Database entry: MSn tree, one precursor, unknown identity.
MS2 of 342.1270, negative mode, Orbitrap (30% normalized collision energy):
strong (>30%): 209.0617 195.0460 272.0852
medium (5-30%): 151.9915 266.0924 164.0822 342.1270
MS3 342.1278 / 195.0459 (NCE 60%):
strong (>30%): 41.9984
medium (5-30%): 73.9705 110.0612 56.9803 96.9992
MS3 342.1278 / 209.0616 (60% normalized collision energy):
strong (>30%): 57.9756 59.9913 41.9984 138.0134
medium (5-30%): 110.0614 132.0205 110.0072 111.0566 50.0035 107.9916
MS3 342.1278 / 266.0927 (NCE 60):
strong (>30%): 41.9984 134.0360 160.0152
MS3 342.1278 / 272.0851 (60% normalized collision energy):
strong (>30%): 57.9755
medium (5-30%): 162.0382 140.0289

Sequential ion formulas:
C18H20N3O2S-, minus C4H6O gives C14H14N3OS-
How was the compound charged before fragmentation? [M-H]-. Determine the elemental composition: C18H21N3O2S. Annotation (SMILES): Cc1ccc(C(=O)CSc2ccc(NC(=O)C(C)C)nn2)c(C)c1.
